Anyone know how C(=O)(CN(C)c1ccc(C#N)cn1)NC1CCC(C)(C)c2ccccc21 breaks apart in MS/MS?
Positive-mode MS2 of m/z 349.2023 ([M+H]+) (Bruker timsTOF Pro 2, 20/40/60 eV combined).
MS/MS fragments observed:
Ion m/z | 191.094 | 174.067 | 159.117 | 146.072 | 131.086 | 117.070 | 115.055 | 91.055
intensity | 76 | 678 | 999 | 761 | 67 | 795 | 108 | 78
annotation | C9H11N4O+ | C9H8N3O+ | C12H15+ | C8H8N3+ | C10H11+ | C9H9+ | C9H7+ | C7H7+
Collision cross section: 194.3
